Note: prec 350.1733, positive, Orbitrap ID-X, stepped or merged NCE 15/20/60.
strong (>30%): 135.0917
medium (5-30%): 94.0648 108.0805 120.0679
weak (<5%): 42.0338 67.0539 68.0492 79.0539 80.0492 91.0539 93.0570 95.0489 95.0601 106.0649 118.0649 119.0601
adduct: [M+H]+
neutral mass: 349.1669
precursor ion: C17H25ClN5O+
fragments: 135.0917 C8H11N2+, 120.0679 C7H8N2+, 119.0601 C7H7N2+, 108.0805 C7H10N+, 94.0648 C6H8N+, 93.0570 C6H7N+, 67.0539 C5H7+
formula: C17H24ClN5O
rdbe: 8
groups: alcohol, secondary amine, pyrazole, aryl chloride
smiles: Cn1cc(CNC2CC(Cn3cc(Cl)cn3)CC2O)c(C2CC2)n1
